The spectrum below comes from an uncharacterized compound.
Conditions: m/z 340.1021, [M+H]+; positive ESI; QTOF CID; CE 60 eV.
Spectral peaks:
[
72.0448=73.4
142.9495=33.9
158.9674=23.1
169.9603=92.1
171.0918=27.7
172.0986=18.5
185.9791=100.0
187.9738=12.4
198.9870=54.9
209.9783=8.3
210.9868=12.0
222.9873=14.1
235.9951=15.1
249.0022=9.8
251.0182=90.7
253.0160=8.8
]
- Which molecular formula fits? C15H22BrN3O
- Structure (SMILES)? Cc1nc(N2CCC(CC(=O)N(C)C)CC2)ccc1Br
